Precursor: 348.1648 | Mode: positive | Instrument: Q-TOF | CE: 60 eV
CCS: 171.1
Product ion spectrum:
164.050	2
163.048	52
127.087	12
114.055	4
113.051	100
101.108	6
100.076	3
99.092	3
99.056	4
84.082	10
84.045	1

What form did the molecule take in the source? [M+H]+
What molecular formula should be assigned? C14H20F3N5O2
Which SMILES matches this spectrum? CC(=O)N1CCCN(C(=O)NC(c2cnn(C)c2)C(F)(F)F)CC1
Name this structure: 4-acetyl-N-[2,2,2-trifluoro-1-(1-methyl-1H-pyrazol-4-yl)ethyl]-1,4-diazepane-1-carboxamide
